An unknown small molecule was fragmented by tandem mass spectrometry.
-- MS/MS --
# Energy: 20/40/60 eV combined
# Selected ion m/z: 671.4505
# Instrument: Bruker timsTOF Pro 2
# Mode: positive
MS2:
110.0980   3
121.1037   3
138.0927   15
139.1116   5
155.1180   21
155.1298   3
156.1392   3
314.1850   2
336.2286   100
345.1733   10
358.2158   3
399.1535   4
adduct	[2M+H]+
fragments	336.2286 C18H30N3O3+; 155.1180 C8H15N2O+; 139.1116 C9H15O+; 138.0927 C8H12NO+; 110.0980 C7H12N+
formula	C18H29N3O3
rdbe	6
smiles	CC1CC1N1CC(NC(=O)NC2CCCC23CCOCC3)CC1=O
